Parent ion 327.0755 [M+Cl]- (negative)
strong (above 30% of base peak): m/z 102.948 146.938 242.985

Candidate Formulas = C10H12F4N6 (+0.5 ppm), C14H16N2O5 (+0.6 ppm), C11H20ClF3O3 (+2.7 ppm), C9H17ClN6O3 (+3.5 ppm), C8H17N6O4P (+4.1 ppm); 19 CHNOPSFCl formulas within 5 ppm
Formula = C14H16N2O5
Groups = carboxylic acid, amide, methoxy, benzene ring
Smiles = COc1ccc(NC(C)=O)c(NC(=O)C2CC2C(=O)O)c1
Instrument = Orbitrap ID-X
Collision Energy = 30% (normalized)
